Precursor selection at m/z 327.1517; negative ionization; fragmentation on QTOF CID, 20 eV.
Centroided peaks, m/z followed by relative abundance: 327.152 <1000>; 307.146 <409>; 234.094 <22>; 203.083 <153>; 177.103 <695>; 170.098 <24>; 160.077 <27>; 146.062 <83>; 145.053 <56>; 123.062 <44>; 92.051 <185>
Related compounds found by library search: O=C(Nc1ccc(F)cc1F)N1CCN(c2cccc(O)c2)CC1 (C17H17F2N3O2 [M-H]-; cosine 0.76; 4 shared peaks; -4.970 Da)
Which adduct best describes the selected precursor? [M-H]-
Formula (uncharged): C19H21FN2O2
Determine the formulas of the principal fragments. 307.146 C19H19N2O2-, 203.083 C11H11N2O2-, 177.103 C10H13N2O-, 146.062 C9H8NO-, 92.051 C6H6N-
Inferred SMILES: CC(C(=O)NC(C)(C)C(=O)Nc1ccccc1)c1ccccc1F
